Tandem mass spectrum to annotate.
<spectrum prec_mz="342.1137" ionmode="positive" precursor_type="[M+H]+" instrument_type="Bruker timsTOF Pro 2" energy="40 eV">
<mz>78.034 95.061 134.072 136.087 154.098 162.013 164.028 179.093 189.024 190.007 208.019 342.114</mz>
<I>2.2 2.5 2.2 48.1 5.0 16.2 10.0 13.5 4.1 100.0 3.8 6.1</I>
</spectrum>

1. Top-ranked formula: C15H15N7OS
2. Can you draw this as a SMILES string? Cc1nnc2n1CC(NC(=O)c1csc(-c3ncccn3)n1)CC2
3. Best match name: N-{3-methyl-5H,6H,7H,8H-[1,2,4]triazolo[4,3-a]pyridin-6-yl}-2-(pyrimidin-2-yl)-1,3-thiazole-4-carboxamide
